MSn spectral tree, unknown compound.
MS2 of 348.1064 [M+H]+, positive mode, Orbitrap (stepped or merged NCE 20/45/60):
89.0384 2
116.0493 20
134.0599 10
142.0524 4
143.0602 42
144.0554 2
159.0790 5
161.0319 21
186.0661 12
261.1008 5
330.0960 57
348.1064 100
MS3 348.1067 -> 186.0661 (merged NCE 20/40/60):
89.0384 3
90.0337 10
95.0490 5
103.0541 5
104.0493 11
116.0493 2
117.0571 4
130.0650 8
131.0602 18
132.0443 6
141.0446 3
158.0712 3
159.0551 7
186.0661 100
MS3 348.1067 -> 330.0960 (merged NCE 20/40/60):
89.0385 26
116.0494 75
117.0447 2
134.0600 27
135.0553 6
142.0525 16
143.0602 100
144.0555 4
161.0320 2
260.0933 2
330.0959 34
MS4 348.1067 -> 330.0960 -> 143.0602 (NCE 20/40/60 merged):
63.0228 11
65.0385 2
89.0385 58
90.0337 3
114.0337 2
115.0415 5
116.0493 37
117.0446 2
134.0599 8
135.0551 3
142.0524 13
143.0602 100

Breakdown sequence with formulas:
C16H13F3N5O+ -(C6H5F3N2)-> C10H8N3O+
C16H13F3N5O+ -(H2O)-> C16H11F3N5+ -(C7H4F3N3)-> C9H7N2+
1. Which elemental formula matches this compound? C16H12F3N5O
2. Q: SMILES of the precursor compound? Cc1nc(C(=O)Nc2cccc(-c3ccn[nH]3)c2)cc(C(F)(F)F)n1
